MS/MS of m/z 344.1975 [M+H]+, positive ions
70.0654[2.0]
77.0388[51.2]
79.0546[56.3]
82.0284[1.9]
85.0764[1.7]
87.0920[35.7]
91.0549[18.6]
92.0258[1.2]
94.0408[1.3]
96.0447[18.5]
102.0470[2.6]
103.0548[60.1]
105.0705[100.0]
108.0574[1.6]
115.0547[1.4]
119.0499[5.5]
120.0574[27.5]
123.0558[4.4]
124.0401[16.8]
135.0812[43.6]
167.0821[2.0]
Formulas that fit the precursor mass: C19H25N3O3 (+1.8 ppm), C11H30ClN7OS (-5.5 ppm), C19H28ClF2N (+7.0 ppm), C16H29N3O3S (-8.0 ppm), C9H29N9OS2 (-10.0 ppm); 40 CHNOPSFCl formulas within 10 ppm
From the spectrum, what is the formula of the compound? C19H25N3O3
In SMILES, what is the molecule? c1c(OC)cccc1C(C)N1CCN(C(=O)Cc2cc(C)on2)CC1
Name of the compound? 1-{4-[1-(3-methoxyphenyl)ethyl]piperazin-1-yl}-2-(5-methyl-1,2-oxazol-3-yl)ethan-1-one
Instrument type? Bruker timsTOF Pro 2
Collision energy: 60 eV
Collision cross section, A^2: 179.6
